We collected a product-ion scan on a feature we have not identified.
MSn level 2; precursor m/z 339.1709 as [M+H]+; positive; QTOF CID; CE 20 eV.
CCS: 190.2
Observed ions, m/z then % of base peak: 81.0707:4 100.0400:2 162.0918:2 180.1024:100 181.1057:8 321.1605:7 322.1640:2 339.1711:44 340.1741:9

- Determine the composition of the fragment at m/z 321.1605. C20H21N2O2+
- Based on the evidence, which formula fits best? C20H22N2O3
- Functional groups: amide; phenol; benzene ring
- Structural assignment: CC(C)(C)c1cnc(CCC(=O)Nc2cccc3ccc(O)cc23)o1
